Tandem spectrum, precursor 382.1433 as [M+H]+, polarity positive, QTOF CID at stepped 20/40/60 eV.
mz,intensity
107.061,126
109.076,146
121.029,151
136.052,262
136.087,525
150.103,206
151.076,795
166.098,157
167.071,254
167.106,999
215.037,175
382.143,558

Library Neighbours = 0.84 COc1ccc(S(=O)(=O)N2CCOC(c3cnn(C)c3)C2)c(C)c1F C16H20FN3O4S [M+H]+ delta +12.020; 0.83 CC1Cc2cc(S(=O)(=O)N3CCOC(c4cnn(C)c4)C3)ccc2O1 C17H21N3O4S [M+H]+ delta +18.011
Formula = C17H23N3O5S
Smiles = COc1cc(C)c(S(=O)(=O)N2CCOC(c3cnn(C)c3)C2)cc1OC
